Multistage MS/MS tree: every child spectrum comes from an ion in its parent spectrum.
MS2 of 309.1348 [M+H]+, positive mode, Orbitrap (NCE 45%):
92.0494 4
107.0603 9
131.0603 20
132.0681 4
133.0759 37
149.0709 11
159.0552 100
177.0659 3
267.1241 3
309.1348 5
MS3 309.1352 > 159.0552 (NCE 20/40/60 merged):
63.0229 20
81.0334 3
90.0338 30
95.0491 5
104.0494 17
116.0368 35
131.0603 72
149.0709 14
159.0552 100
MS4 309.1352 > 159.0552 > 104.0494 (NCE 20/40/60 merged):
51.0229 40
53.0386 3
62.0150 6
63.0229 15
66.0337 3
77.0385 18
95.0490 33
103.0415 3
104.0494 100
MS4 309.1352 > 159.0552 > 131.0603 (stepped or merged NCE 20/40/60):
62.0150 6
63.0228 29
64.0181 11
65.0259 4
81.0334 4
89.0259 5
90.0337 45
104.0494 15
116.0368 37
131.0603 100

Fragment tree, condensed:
C17H17N4O2+ -(C8H10N2O)-> C9H7N2O+ -(C2HNO)-> C7H6N+
C17H17N4O2+ -(C8H10N2O)-> C9H7N2O+ -(CO)-> C8H7N2+
Q: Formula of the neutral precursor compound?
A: C17H16N4O2
Q: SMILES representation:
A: CC(=O)Nc1ccc(NC(=O)c2cccc3ncn(C)c23)cc1
